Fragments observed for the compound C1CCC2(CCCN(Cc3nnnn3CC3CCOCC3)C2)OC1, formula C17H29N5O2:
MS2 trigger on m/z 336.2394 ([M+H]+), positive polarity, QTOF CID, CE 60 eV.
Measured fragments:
tall, >30%: 168.1391 | medium, 5-30%: 125.0968,140.1082 | short, <5%: 81.0704,82.0658,84.0813,96.0813,97.0655,97.0890,110.0970,111.0810,123.0809,124.1127,150.1284
Ion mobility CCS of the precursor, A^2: 187.0
